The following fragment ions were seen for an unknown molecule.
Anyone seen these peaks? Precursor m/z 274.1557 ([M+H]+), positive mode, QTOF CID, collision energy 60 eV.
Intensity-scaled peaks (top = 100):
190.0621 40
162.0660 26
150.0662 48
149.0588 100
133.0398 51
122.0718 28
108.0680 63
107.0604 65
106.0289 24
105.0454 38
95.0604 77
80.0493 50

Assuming [M+H]+, subtracting the adduct gives 274.1557 - 1.0073 = 273.1484 Da for the neutral.
13 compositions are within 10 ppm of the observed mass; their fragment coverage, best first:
C15H19N3O2 +2.6 ppm, 100%
C10H20ClN7 +5.7 ppm, 94%
C8H16FN9O +8.2 ppm, 81%
C8H19N9S 0.0 ppm, 67%
C12H20FN3O3 -1.6 ppm, 53%
The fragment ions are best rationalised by C15H19N3O2 (delta +2.6 ppm, RDBE 8).
Which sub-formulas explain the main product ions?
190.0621 C9H8N3O2+, loss of C6H12
150.0662 C7H8N3O+, loss of C8H12O
133.0398 C7H5N2O+, loss of C8H15NO
107.0604 C6H7N2+, loss of C9H13NO2
80.0493 C5H6N+, loss of C10H14N2O2
Annotated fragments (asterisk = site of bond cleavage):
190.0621 *CC(=O)Nc1ccc2[nH]c(=O)[nH]c2c1
150.0662 *Nc1ccc2[nH]c(=O)[nH]c2c1
133.0398 *c1ccc2[nH]c(=O)[nH]c2c1
Output: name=2-cyclohexyl-N-(2-oxo-2,3-dihydro-1H-1,3-benzodiazol-5-yl)acetamide; formula=C15H19N3O2; smiles=O=C(CC1CCCCC1)Nc1ccc2[nH]c(=O)[nH]c2c1
